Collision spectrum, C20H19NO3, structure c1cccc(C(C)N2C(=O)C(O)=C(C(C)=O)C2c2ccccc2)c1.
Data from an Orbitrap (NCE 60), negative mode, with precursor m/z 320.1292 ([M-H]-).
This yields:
(41.0028 7) | (41.9980 9) | (117.0703 71) | (127.0548 3) | (130.0417 67) | (131.0494 54) | (143.0495 6) | (145.0651 100) | (147.0446 2) | (147.0807 4) | (158.0365 5) | (173.0597 5) | (199.0388 3) | (200.0344 12)
